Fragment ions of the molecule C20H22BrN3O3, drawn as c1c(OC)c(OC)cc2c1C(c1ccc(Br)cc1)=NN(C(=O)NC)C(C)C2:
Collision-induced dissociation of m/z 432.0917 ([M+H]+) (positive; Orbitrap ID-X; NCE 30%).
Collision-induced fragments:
432.0918 38 C20H23BrN3O3+
401.0499 7 C19H18BrN2O3+
375.0704 20 C18H20BrN2O2+
343.0324 3 C18H16BrO2+
322.1315 77 C19H18N2O3+
321.1237 100 C19H17N2O3+
308.1158 8 C18H16N2O3+
307.1081 67 C18H15N2O3+
293.1291 7 C18H17N2O2+
291.1136 7 C18H15N2O2+
276.1261 49 C18H16N2O+
263.1180 3 C17H15N2O+
204.1021 28 C12H14NO2+
203.0943 7 C12H13NO2+
177.0911 27 C11H13O2+
176.0708 6 C10H10NO2+
